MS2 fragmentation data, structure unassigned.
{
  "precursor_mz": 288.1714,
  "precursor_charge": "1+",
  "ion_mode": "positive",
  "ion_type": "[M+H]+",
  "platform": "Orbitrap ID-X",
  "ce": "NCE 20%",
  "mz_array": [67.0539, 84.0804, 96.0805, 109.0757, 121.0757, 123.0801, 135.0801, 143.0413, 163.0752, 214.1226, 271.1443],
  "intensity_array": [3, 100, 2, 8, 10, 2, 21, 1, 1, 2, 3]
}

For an [M+H]+ ion, the uncharged species has mass 288.1714 - 1.0073 = 287.1641 Da.
Within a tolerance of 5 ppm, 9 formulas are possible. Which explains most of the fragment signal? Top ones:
C9H21N9S +0.2 ppm, 82%
C13H22FN3O3 -1.4 ppm, 97%
C7H23FN7O2P +2.2 ppm, 84%
C16H21N3O2 +2.6 ppm, 99%
C14H26NO3P -3.2 ppm, 83%
Highest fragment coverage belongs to C16H21N3O2, which deviates by +2.6 ppm and has RDBE 8.
Subformula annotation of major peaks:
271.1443 C16H19N2O2+, loss of ammonia (H3N)
135.0801 C9H11O+, loss of C7H11N3O
121.0757 C7H9N2+, loss of C9H13NO2
109.0757 C6H9N2+, loss of C10H13NO2
84.0804 C5H10N+, loss of C11H12N2O2
Substructure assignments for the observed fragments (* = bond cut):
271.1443 *C1(c2noc(COc3cc(C)ccc3C)n2)CCCC1
135.0801 *COc1cc(C)ccc1C
84.0804 *C1(N)CCCC1
Hit: 1-{5-[(2,5-dimethylphenoxy)methyl]-1,2,4-oxadiazol-3-yl}cyclopentan-1-amine, C16H21N3O2, Cc1ccc(C)c(OCc2nc(C3(N)CCCC3)no2)c1
